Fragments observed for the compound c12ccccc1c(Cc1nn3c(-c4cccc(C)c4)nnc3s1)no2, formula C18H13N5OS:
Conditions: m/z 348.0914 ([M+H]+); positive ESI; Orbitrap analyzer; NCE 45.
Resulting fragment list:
{(203.051,100), (230.062,76), (118.065,36), (132.044,16) C8H6NO+, (135.026,16), (191.051,14), (348.091,14) C18H14N5OS+, (175.045,12), (176.017,11), (160.087,9), (229.055,7) C11H9N4S+, (162.037,7)}
